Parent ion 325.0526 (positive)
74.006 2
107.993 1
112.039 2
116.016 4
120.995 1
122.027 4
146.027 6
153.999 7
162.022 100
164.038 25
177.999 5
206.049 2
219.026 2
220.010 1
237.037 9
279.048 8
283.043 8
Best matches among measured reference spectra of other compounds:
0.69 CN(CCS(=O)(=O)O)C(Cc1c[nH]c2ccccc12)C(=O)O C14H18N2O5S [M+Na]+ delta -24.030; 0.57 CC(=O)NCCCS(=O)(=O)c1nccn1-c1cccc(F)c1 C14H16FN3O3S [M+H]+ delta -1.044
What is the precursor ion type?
[M+H]+
Molecular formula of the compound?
C10H16N2O6S2
Identify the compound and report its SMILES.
CC(=O)NC(CSSCC(NC(C)=O)C(=O)O)C(=O)O
Structure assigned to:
N,N'-Diacetyl-L-cystine
MS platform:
Orbitrap ID-X
Energy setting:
NCE 20
